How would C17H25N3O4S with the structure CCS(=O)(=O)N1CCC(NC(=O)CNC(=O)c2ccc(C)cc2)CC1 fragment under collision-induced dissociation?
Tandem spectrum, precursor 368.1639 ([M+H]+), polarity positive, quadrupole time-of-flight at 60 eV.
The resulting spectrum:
strong (>30%): 91.0544 [C7H7+] 119.0496 [C8H7O+]
medium (5-30%): 84.0815 [C5H10N+]
